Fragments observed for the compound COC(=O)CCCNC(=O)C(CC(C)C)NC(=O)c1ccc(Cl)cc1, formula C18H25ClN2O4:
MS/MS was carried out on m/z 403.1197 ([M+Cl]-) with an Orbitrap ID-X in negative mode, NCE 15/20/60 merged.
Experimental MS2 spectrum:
250.063[100],
367.141[42],
84.045[29],
403.116[25],
335.133[8],
164.997[7]
